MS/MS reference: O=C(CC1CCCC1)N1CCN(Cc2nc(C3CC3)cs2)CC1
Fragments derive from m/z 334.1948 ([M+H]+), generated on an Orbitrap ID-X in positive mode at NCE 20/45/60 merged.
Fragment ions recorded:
abundant [above 30% of base peak]	185.0709; 278.1289
less abundant [5-30%]	159.0914; 292.1441; 118.0648 [C8H8N+]; 57.0697 [C4H9+]; 167.0854; 98.0709
